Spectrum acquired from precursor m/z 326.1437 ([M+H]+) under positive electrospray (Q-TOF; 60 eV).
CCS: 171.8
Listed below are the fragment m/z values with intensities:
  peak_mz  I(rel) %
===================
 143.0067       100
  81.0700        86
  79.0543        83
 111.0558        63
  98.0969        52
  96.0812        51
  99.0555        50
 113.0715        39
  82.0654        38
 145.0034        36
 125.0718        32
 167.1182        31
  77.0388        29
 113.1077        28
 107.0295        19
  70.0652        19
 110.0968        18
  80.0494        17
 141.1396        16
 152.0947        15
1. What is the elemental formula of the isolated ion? C16H22ClFN3O+
2. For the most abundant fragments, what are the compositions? 143.0067 C7H5ClF+; 81.0700 C6H9+; 79.0543 C6H7+
3. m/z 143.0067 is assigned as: C7H5ClF+
4. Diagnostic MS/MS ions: 77.0388 = phenyl
5. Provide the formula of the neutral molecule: C16H21ClFN3O
6. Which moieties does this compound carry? tertiary amine; urea; benzene ring; pyrrolidine; aryl fluoride; aryl chloride
7. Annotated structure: CN1C2CCC1CN(C(=O)NCc1ccc(F)c(Cl)c1)CC2
